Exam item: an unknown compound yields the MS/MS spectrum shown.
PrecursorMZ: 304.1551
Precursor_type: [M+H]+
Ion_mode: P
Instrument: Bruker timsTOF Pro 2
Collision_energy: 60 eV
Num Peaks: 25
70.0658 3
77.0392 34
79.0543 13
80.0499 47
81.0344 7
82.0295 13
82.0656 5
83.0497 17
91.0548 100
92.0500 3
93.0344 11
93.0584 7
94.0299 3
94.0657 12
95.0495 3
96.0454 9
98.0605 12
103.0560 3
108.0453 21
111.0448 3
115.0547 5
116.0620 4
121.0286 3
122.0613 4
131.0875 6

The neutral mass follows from [M+H]+ as 304.1551 - 1.0073 = 303.1478 Da.
23 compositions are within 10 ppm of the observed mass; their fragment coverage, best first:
C17H21NO4 +2.5 ppm, 100%
C15H18FN5O -5.7 ppm, 100%
C10H21N7O2S +0.3 ppm, 98%
C11H22N5O3P +5.9 ppm, 98%
Coverage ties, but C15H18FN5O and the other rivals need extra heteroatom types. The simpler C17H21NO4 is right (+2.5 ppm; RDBE 8).
So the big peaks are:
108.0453 C6H6NO+, loss of C11H16O3
91.0548 C7H7+, loss of C10H15NO4; benzyl/tropylium
83.0497 C5H7O+, loss of C12H15NO3
82.0295 C4H4NO+, loss of C13H18O3
80.0499 C5H6N+, loss of C12H16O4
79.0543 C6H7+, loss of C11H15NO4
77.0392 C6H5+, loss of C11H17NO4; phenyl
Which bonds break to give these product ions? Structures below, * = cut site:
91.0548 *C(*)c1ccccc1
79.0543 *c1ccccc1
77.0392 *c1ccccc1
Correct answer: CC1CN(C(=O)C2=CC(O)C(O)C(O)C2)C1c1ccccc1 with formula C17H21NO4
